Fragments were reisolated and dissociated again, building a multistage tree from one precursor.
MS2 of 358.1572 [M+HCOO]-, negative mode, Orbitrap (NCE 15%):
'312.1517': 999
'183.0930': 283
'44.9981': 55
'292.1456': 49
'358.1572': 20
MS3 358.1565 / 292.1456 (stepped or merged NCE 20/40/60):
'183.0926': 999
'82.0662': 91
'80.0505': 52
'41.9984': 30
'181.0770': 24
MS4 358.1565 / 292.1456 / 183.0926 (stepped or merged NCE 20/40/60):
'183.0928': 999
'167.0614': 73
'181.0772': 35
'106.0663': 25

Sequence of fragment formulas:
C19H21FN3O3-, minus CH3FO2 gives C18H18N3O-, minus C6H7NO gives C12H11N2-
Give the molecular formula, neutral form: C18H20FN3O
Putative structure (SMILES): Cc1cc(NC(=O)NC2CC(C)(F)C2)ccc1-c1ccncc1
